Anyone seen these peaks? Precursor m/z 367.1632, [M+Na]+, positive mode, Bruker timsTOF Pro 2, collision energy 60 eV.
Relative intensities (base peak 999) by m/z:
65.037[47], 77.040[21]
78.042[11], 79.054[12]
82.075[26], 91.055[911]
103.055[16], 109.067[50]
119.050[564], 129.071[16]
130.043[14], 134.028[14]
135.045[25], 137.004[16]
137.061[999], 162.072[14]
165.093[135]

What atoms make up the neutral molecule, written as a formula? C19H24N2O4. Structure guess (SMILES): CCOc1ccc(C(C)NC(=O)c2coc(C3CC3)n2)cc1OCC.
